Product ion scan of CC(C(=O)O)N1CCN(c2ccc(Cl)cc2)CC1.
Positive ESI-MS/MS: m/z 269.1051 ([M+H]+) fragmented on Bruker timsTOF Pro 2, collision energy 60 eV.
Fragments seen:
70.065 / 5 "C4H8N+"
75.023 / 6 "C6H3+"
77.039 / 5 "C6H5+"
84.081 / 6 "C5H10N+"
91.054 / 13
104.050 / 10 "C7H6N+"
111.000 / 34 "C6H4Cl+"
117.058 / 14 "C8H7N+"
118.066 / 89 "C8H8N+"
130.065 / 8 "C9H8N+"
138.011 / 39 "C7H5ClN+"
139.018 / 38
144.081 / 5 "C10H10N+"
154.042 / 100 "C8H9ClN+"
166.042 / 4 "C9H9ClN+"
179.038 / 6 "C9H8ClN2+"
